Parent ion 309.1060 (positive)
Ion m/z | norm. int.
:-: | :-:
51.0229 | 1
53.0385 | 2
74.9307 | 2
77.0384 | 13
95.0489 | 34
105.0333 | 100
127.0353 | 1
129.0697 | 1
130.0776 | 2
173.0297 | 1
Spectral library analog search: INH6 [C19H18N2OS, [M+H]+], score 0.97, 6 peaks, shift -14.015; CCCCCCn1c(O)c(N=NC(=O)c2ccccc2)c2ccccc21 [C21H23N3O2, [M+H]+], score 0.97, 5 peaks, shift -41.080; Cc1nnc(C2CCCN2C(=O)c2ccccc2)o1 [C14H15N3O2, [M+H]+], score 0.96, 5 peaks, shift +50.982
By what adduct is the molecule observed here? [M+H]+
Theoretical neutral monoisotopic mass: 308.0983
State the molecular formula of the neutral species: C18H16N2OS
Signature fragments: 105.0333 = benzoyl, 77.0384 = phenyl
Candidate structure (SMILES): Cc1ccc(-c2csc(NC(=O)c3ccccc3)n2)c(C)c1
Which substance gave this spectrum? INH1
MS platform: Orbitrap ID-X
Which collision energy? 60% (normalized)
